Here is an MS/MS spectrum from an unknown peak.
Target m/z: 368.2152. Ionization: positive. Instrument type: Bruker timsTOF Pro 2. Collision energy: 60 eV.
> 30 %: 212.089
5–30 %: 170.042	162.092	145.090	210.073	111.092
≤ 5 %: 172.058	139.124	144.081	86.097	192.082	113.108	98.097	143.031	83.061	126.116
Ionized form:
[M+H]+
Exact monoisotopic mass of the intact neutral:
367.2071
Peak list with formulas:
212.089 C11H12F2NO+, 210.073 C11H10F2NO+, 170.042 C8H6F2NO+
Top-ranked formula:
C19H27F2N3O2
Any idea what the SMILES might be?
c1cc(OC(F)F)ccc1N1CCCC(N2CCN(C(C)C)CC2)C1=O
